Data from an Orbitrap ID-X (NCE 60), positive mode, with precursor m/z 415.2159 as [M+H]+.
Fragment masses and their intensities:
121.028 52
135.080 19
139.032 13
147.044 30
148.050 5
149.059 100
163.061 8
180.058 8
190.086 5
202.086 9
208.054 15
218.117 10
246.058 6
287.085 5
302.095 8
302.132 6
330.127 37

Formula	C22H30N4O2S
Name	1-(4-ETHOXYBENZOYL)-4-{4-[(PIPERIDIN-1-YL)METHYL]-1,3-THIAZOL-2-YL}PIPERAZINE
Smiles	CCOc1ccc(C(=O)N2CCN(c3nc(CN4CCCCC4)cs3)CC2)cc1
